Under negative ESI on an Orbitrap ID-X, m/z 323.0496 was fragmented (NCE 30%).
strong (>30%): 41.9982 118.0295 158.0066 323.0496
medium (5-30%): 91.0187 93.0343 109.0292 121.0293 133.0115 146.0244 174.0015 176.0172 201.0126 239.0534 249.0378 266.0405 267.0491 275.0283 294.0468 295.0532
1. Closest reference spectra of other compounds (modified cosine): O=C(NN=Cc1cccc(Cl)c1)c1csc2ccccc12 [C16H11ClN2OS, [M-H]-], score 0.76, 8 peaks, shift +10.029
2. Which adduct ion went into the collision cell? [M-H]-
3. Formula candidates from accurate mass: C17H12N2O3S (0.0 ppm), C9H14ClFN6O2S (-0.8 ppm), C7H16ClF2N4O4P (+0.9 ppm), C7H8ClF3N10 (-1.6 ppm); 44 CHNOPSFCl formulas within 5 ppm
4. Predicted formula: C17H12N2O3S
5. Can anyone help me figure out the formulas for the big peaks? 158.0066 C9H4NS-, 118.0295 C7H4NO-, 41.9982 CNO-
6. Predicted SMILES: O=C(NN=Cc1ccc2c(c1)OCO2)c1csc2ccccc12
